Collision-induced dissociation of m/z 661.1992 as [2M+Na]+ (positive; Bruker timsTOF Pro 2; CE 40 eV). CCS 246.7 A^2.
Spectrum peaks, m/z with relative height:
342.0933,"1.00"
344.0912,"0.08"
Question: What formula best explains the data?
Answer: C17H18FNO2S
Question: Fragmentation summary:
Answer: 342.0933 C17H18FNNaO2S+
